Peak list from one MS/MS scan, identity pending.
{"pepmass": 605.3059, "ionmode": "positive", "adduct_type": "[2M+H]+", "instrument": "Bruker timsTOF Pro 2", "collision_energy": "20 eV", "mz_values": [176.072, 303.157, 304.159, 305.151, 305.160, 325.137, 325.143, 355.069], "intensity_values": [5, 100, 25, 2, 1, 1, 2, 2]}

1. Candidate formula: C14H18N6O2
2. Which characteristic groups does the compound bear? amide; benzene ring
3. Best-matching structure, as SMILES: C(C)(NC(=O)c1ccc(C)c(NC(C)=O)c1)c1nnnn1C
4. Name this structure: 3-acetamido-4-methyl-N-[1-(1-methyl-1H-1,2,3,4-tetrazol-5-yl)ethyl]benzamide
